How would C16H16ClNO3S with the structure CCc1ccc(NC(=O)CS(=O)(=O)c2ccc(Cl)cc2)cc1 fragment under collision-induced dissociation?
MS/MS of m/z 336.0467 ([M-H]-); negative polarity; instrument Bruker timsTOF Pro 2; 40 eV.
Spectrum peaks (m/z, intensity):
<mz_array>214.957 188.978 125.016 78.985 120.082 166.990 126.995 197.954</mz_array>
<intensity_array>100.0 54.1 32.1 18.8 16.8 14.3 14.3 8.3</intensity_array>
CCS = 192.6
